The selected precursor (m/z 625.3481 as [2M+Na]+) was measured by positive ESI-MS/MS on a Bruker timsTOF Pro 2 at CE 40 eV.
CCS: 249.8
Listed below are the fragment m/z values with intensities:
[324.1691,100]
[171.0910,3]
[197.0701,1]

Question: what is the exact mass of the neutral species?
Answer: 301.1790
Question: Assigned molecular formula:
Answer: C17H23N3O2
Question: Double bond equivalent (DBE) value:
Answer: 8
Question: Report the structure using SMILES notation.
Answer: O=C(NC1CCCc2cccnc21)NC1CC12CCOCC2
Question: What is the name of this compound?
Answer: 3-{6-oxaspiro[2.5]octan-1-yl}-1-[(8R)-5,6,7,8-tetrahydroquinolin-8-yl]urea
